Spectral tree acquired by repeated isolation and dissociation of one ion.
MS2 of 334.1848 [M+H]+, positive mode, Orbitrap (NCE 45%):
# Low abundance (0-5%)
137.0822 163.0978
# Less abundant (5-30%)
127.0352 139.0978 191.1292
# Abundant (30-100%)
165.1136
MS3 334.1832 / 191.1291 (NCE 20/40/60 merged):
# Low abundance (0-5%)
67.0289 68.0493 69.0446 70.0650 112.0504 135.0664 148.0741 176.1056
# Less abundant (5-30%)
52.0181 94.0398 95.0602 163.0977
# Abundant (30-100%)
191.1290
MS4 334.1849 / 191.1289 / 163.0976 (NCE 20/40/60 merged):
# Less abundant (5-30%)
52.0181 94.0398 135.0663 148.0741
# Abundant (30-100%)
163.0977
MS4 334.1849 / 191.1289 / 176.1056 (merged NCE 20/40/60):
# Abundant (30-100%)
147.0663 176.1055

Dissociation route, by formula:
C17H22F2N5+, minus C7H7F2N gives C10H15N4+, minus C2H4 gives C8H11N4+
C17H22F2N5+, minus C7H7F2N gives C10H15N4+, minus CH3 gives C9H12N4+
{"formula": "C17H21F2N5", "smiles": "CCNc1ccnc(N2CCN(Cc3ccc(F)c(F)c3)CC2)n1"}
